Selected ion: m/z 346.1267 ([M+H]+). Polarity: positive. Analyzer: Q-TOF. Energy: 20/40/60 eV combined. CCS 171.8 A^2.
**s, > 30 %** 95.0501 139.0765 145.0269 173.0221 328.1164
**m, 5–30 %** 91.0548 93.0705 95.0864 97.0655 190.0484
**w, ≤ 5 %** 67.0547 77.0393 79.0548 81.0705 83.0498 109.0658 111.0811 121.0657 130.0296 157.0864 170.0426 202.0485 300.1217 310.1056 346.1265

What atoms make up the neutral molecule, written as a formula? C16H18F3NO4
Top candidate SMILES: O=C(NCC(C(=O)O)C1CCOCC1)c1ccccc1C(F)(F)F
